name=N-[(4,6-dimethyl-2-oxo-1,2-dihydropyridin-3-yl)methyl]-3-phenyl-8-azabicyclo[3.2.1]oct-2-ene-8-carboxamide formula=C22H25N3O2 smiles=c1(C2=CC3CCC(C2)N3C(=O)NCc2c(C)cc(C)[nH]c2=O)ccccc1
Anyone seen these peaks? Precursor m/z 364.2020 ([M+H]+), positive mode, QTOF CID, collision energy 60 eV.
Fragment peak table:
91.0547: 36
93.0577: 12
108.0813: 31
128.0627: 4
136.0762: 100
141.0705: 6
154.0784: 3
CCS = 192.9
